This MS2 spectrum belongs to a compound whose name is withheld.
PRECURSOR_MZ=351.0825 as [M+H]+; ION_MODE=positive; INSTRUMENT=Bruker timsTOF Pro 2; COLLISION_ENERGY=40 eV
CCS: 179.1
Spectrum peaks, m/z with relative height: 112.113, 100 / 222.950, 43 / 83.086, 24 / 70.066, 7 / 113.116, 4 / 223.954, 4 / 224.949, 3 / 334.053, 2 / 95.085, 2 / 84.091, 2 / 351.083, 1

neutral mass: 350.0742
precursor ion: C15H20BrN4O+
fragments: 222.950 C8H4BrN2O+, 112.113 C7H14N+, 83.086 C6H11+, 70.066 C4H8N+
formula: C15H19BrN4O
rdbe: 8
groups: amide, secondary amine, benzene ring, piperidine, pyrazole, aryl bromide
smiles: CC1(C)CNCCC1NC(=O)c1n[nH]c2ccc(Br)cc12
